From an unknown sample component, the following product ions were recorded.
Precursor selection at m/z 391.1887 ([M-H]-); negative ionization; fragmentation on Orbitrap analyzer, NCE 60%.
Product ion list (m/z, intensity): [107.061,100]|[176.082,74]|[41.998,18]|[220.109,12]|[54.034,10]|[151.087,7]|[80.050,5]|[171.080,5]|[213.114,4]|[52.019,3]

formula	C21H24N6O2
groups	amide; benzene ring; pyrazole
smiles	CC1Cc2c(C(=O)N3CCn4c(Cc5ccccc5)nnc4C3)n[nH]c2C(C)O1
